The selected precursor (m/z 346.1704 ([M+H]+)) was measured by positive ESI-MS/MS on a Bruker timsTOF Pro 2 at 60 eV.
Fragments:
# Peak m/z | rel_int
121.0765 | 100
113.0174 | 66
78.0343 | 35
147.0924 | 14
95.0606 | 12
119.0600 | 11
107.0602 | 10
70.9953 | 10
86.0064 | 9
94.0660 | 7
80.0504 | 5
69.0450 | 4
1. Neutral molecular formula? C17H23N5OS
2. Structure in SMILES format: CC(C)C(=O)Nc1nc(CN2CCN(c3ccccn3)CC2)cs1
